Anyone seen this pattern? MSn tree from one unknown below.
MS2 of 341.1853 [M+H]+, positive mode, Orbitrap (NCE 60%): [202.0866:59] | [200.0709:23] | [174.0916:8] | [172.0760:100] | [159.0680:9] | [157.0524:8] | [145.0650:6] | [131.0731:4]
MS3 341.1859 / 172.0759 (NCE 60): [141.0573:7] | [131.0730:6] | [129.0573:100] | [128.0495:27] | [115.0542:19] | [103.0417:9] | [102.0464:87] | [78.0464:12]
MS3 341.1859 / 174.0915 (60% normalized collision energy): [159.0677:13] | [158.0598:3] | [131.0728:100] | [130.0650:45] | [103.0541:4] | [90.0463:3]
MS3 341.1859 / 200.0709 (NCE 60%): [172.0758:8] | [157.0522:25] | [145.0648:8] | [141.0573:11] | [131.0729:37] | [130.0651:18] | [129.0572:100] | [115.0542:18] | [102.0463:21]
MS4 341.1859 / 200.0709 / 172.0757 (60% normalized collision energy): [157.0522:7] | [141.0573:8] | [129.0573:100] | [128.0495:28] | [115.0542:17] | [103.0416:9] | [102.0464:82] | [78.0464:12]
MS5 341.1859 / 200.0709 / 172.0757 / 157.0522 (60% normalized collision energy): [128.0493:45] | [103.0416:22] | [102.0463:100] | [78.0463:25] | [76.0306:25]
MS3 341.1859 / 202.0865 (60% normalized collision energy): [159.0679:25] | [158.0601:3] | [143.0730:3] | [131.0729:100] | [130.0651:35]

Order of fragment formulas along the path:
C20H25N2O3+, minus C9H15NO2 gives C11H10NO+
C20H25N2O3+, minus C9H13NO2 gives C11H12NO+
C20H25N2O3+, minus C8H15NO gives C12H10NO2+, minus CO gives C11H10NO+, minus CH3 gives C10H7NO+
C20H25N2O3+, minus C8H13NO gives C12H12NO2+
Q: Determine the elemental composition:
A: C20H24N2O3
Q: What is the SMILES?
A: COc1ccc2nc(C)c(C(=O)N3CCOCC4(CCC4)C3)cc2c1
